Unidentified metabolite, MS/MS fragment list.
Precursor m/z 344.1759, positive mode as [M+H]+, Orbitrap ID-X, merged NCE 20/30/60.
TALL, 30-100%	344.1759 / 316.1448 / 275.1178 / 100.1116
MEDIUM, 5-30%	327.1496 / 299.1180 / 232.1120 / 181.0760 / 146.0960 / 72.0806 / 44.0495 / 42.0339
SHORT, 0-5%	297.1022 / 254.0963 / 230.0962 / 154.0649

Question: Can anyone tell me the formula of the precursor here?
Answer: C22H22N3O+
Question: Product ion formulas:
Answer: 316.1448 C20H18N3O+; 299.1180 C20H15N2O+; 275.1178 C18H15N2O+
Question: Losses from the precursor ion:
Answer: C2H4 (ethylene) to 316.1448
Question: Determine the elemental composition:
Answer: C22H21N3O
Question: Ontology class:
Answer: Phenylpyridines
Question: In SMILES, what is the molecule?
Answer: NC(=O)c1cnc(-c2ccc(C3(N)CCC3)cc2)c(-c2ccccc2)c1
Question: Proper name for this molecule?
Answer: AZD-26
